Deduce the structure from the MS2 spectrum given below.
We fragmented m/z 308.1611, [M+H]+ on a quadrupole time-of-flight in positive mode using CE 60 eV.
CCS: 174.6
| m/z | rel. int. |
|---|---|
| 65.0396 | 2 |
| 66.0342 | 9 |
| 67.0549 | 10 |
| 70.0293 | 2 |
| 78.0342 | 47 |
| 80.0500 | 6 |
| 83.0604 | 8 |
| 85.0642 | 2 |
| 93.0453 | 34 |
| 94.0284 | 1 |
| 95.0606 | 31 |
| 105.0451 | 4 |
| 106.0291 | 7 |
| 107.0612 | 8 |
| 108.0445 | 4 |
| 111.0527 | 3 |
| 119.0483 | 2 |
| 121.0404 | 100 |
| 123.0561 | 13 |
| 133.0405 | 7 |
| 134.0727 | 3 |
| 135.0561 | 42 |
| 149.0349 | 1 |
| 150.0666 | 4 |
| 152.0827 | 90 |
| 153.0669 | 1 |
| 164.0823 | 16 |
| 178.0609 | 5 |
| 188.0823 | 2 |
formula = C15H21N3O4
smiles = CNC(=O)c1ccc(NC(=O)CCOC2CCOCC2)nc1
